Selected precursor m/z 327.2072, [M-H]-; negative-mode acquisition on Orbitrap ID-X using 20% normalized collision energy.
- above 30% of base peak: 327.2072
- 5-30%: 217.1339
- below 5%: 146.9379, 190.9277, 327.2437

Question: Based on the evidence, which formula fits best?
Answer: C20H28N2O2
Question: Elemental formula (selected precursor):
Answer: C20H27N2O2-
Question: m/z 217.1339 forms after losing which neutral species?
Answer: C7H10O
Question: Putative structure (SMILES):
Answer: O=C(Nc1ccccc1NC(=O)C1CCCCC1)C1CCCCC1
